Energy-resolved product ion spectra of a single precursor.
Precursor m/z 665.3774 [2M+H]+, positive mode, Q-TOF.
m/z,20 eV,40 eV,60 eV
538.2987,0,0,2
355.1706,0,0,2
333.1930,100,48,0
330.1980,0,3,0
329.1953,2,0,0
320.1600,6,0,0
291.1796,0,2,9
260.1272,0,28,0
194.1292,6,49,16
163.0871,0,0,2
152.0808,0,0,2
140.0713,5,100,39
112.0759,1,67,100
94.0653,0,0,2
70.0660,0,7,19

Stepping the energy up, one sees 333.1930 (C17H25N4O3+) lose its lead to 112.0759 (C6H10NO+).
- Determine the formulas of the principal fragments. 333.1930 C17H25N4O3+; 194.1292 C10H16N3O+; 140.0713 C7H10NO2+; 112.0759 C6H10NO+; 70.0660 C4H8N+
- Neutral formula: C17H24N4O3
- SMILES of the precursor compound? N1(C(C)=O)CCCC1C(=O)N1CCC(c2noc(C3CC3)n2)CC1
